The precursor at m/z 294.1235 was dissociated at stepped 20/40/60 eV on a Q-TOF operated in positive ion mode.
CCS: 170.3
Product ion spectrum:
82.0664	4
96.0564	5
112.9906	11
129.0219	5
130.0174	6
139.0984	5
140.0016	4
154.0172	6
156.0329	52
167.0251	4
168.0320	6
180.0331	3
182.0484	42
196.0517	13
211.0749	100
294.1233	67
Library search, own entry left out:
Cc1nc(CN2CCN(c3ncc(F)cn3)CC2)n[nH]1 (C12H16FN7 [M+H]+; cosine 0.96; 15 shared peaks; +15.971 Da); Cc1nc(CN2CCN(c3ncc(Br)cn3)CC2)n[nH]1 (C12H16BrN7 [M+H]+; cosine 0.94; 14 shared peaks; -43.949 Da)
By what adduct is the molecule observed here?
[M+H]+
Formula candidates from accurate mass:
C12H16ClN7 (+2.2 ppm), C11H20ClN3O4 (+6.8 ppm), C10H20N3O5P (+7.4 ppm), C11H17F2N3O4 (-8.5 ppm); 28 CHNOPSFCl formulas within 10 ppm
Formula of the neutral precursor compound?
C12H16ClN7
Write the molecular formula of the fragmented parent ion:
C12H17ClN7+
Major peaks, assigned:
211.0749 C9H12ClN4+; 196.0517 C8H9ClN4+; 182.0484 C8H9ClN3+; 168.0320 C7H7ClN3+; 156.0329 C6H7ClN3+; 154.0172 C6H5ClN3+; 130.0174 C4H5ClN3+; 112.9906 C4H2ClN2+
Detected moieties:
tertiary amine, piperazine, pyrimidine, aryl chloride
Putative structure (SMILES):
Cc1nc(CN2CCN(c3ncc(Cl)cn3)CC2)n[nH]1
